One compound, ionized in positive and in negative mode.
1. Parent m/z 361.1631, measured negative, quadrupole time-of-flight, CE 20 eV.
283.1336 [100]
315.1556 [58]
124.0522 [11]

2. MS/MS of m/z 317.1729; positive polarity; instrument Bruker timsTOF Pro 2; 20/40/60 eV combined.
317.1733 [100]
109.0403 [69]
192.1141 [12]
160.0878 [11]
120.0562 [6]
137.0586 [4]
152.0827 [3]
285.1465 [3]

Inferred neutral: 316.1649 from 361.1631 as [M+HCOO]-; 316.1656 from 317.1729 as [M+H]+
Q: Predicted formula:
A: C15H20N6O2
Q: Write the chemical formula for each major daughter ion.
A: from the [M+H]+ precursor, 192.1141 C10H14N3O+, 160.0878 C9H10N3+, 152.0827 C7H10N3O+, 120.0562 C6H6N3+, 109.0403 C5H5N2O+
Q: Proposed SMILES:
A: COC1CC(CNC(=O)c2cnn(C)c2)N(c2ccncn2)C1
